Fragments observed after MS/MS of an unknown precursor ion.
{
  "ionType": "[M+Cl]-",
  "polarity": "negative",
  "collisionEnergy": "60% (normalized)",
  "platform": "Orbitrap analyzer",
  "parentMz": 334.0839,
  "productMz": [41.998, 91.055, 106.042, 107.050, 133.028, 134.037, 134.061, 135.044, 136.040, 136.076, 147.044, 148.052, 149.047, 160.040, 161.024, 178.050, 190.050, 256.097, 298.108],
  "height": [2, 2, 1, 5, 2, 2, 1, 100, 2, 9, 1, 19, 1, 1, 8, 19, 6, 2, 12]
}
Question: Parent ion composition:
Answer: C17H17ClNO4-
Question: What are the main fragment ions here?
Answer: 298.108 C17H16NO4-, 178.050 C9H8NO3-, 161.024 C9H5O3-, 136.076 C8H10NO-, 135.044 C8H7O2-
Question: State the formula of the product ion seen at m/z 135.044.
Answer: C8H7O2-
Question: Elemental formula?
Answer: C17H17NO4
Question: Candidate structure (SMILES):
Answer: O=C(C=Cc1ccc(O)c(O)c1)NCCc1ccc(O)cc1
Question: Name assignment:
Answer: n-trans-caffeoyltyramine
Question: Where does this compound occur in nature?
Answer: Lycium chinense, Limoniastrum guyonianum, Ceratostigma willmottianum, Annona montana and others
